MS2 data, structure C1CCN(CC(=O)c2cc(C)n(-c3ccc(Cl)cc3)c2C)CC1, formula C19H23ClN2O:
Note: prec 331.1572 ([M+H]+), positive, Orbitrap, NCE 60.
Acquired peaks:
# Strong [30-100%]
98.0962 [C6H12N+]
# Medium [5-30%]
70.0649 [C4H8N+]
# Weak [0-5%]
55.0541 [C4H7+] 218.0738 [C13H13ClN+]
